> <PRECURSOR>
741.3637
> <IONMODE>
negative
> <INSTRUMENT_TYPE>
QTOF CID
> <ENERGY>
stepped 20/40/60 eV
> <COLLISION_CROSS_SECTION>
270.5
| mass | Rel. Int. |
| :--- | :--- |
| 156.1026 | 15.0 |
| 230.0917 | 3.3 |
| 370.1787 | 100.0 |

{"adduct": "[2M-H]-", "formula": "C20H25N3O4", "precursor_ion": "C40H49N6O8-", "fragments": "370.1787 C20H24N3O4-; 230.0917 C12H12N3O2-; 156.1026 C8H14NO2-", "smiles": "Cc1ccc(-c2noc(CCC(=O)NC3CCCCCC3C(=O)O)n2)cc1"}
